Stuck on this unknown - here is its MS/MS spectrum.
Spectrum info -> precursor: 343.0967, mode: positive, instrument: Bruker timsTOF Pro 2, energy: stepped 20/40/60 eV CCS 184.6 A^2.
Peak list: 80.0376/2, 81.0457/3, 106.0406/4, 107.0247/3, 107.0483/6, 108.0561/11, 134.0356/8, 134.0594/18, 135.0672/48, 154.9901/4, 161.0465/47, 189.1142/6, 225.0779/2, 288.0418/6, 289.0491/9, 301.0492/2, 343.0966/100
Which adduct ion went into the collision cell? [M+H]+. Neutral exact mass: 342.0884. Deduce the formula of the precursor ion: C17H16ClN4O2+. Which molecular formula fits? C17H15ClN4O2. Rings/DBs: 12. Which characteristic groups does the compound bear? amide, benzene ring, pyridine, aryl chloride. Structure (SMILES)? O=C(Nc1ccc2nncn2c1)c1c(Cl)cccc1OCC1CC1. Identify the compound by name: 2-chloro-6-(cyclopropylmethoxy)-N-{[1,2,4]triazolo[4,3-a]pyridin-6-yl}benzamide.
